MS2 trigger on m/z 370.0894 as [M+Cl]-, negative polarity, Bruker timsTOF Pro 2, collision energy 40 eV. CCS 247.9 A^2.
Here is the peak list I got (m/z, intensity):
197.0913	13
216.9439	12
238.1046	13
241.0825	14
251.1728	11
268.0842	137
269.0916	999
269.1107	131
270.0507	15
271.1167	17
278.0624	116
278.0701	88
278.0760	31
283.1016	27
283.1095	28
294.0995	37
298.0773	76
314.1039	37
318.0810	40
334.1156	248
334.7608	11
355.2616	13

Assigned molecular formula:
C15H15F2N5O2
Deduced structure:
COc1cc(Nc2nc(C)nc3c2cnn3C)ccc1OC(F)F
